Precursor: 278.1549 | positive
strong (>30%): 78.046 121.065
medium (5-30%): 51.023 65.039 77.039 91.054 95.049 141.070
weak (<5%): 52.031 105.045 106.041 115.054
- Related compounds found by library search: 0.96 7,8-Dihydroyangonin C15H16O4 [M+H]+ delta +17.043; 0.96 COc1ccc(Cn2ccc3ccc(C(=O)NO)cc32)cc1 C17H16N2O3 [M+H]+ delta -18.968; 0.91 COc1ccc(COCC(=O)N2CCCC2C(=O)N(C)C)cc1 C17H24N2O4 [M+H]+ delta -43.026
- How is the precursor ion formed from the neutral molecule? [M+H]+
- So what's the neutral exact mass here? 277.1467
- Possible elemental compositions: C16H20FNO2 (-0.7 ppm), C19H19NO (+3.5 ppm), C13H21F2NO3 (-4.8 ppm); 8 CHNOPSFCl formulas within 5 ppm
- Best-fit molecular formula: C19H19NO
- Main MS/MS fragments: 121.065 C8H9O+; 91.054 C7H7+; 78.046 C6H6+
- Give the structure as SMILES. c1cc(CNCc2ccc(OC)cc2)c2ccccc2c1
- MS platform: Orbitrap ID-X, MSn scans merged into one pseudo-MS2
- Energy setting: merged NCE 15/20/40/60
